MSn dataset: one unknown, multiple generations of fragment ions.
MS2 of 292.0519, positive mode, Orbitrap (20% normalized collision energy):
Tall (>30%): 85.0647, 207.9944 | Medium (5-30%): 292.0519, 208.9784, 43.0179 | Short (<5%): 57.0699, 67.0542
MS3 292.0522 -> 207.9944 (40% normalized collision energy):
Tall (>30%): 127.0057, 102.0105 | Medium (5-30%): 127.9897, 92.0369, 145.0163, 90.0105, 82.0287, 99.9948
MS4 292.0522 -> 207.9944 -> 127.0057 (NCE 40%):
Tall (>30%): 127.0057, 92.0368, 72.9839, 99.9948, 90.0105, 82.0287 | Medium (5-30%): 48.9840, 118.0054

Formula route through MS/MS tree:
C10H15ClN3O3S+ -(C5H8O)-> C5H7ClN3O2S+ -(H3NO2S)-> C5H4ClN2+
Adduct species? [M+H]+
So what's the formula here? C10H14ClN3O3S
Annotation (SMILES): C1CC(C)(NS(=O)(=O)c2cc(Cl)cnc2N)CO1
